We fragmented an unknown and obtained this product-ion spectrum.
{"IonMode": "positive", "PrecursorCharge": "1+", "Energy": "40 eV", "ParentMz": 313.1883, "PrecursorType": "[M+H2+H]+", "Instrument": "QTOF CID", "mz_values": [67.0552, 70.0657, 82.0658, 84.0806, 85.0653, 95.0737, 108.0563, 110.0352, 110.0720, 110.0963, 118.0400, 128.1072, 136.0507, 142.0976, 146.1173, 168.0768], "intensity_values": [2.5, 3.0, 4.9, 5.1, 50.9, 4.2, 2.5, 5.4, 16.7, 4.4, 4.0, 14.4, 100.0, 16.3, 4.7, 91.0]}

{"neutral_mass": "310.1641", "formula": "C14H22N4O4", "smiles": "O1CCC2(C1)CN(C(=O)Nc1ccn(CCOC)n1)CCO2"}
